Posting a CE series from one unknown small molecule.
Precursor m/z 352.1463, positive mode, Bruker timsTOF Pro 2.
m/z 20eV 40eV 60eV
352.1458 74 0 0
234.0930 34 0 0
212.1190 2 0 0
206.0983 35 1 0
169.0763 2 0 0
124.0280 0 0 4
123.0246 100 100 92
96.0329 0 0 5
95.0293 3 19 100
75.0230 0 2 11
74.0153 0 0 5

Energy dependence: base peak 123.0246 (C7H4FO+) at low CE -> 95.0293 (C6H4F+) at high CE.
1. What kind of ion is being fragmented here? [M+H]+
2. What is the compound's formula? C20H18FN3O2
3. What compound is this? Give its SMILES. N(C(=O)C1CCN(C(=O)c2ccc(F)cc2)CC1)c1ccc(C#N)cc1
